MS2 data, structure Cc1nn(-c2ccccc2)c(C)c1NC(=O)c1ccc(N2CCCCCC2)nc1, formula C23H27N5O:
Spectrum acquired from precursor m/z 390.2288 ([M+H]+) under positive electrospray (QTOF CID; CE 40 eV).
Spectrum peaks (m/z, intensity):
Major (above 30% of base peak): m/z 203.119, 390.229
Moderate (5-30%): m/z 177.138, 320.150
Minor (below 5%): m/z 121.040, 133.040, 214.098, 308.151, 388.214
CCS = 203.7
